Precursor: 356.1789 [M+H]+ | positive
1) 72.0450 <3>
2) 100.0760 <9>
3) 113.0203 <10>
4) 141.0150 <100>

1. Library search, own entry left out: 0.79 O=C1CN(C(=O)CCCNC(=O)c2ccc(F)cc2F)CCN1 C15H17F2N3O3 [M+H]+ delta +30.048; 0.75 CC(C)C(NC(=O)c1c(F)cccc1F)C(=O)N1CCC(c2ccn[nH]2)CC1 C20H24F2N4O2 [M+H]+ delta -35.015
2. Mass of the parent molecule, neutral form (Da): 355.1707
3. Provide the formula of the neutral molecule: C17H23F2N3O3
4. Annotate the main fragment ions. 141.0150 C7H3F2O+; 113.0203 C6H3F2+; 100.0760 C5H10NO+
5. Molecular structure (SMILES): CC(C)C(NC(=O)c1c(F)cccc1F)C(=O)NCCC(=O)N(C)C
6. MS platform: Bruker timsTOF Pro 2
7. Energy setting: 60 eV
8. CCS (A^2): 179.2
